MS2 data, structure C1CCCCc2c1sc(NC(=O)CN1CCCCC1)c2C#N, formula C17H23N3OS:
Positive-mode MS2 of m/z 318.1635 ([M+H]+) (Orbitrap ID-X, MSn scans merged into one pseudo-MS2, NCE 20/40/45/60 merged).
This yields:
41.0386:10[C3H5+] 42.0338:10[C2H4N+] 44.0494:4[C2H6N+] 55.0541:18[C4H7+] 65.0385:2[C5H5+] 69.0697:4[C5H9+] 70.0649:9[C4H8N+] 78.0462:3 92.0492:4[C6H6N+] 98.0961:100[C6H12N+] 121.0645:5 170.0963:4 318.1635:59[C17H24N3OS+]
